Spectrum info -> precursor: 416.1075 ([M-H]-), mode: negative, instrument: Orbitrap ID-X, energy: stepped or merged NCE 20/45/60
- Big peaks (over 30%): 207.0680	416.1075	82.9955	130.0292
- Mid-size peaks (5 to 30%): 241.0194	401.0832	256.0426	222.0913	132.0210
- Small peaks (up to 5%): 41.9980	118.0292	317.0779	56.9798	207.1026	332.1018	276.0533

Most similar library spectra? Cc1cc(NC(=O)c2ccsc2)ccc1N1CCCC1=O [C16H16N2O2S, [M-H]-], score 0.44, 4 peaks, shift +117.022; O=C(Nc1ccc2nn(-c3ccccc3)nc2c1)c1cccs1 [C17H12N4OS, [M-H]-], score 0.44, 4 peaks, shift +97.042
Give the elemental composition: C23H19N3O3S
Label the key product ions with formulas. 401.0832 C22H15N3O3S-; 82.9955 C4H3S-
Can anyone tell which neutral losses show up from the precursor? CH3 (a methyl radical) to 401.0832
Which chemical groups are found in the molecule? amide, methoxy, benzene ring, thiophene
What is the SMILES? COc1ccc(-c2c(NC(=O)c3cccs3)n(-c3ccccc3)nc(C)c2=O)cc1
